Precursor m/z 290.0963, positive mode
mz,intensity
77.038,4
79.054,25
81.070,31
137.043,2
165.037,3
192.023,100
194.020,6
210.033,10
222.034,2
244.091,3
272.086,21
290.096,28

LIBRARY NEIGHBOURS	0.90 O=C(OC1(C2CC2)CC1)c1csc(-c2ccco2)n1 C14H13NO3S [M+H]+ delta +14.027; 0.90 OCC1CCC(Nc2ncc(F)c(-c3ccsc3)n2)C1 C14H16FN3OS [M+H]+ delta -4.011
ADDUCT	[M+H]+
FORMULA	C14H15N3O2S
FRAGMENTS	192.023 C8H6N3OS+; 81.070 C6H9+; 79.054 C6H7+
GROUPS	ester; pyrazole; thiazole
SMILES	Cn1cc(-c2nc(C(=O)OC3(C4CC4)CC3)cs2)cn1
NAME	[1,1'-bi(cyclopropane)]-1-yl 2-(1-methyl-1H-pyrazol-4-yl)-1,3-thiazole-4-carboxylate
INSTRUMENT	Bruker timsTOF Pro 2
COLLISION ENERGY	20 eV
CCS	171.0
